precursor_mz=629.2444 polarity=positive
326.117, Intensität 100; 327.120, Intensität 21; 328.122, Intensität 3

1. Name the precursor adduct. [2M+Na]+
2. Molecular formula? C17H18FNO3
3. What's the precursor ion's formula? C34H36F2N2NaO6+
4. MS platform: Bruker timsTOF Pro 2
5. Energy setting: stepped 20/40/60 eV
6. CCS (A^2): 244.9
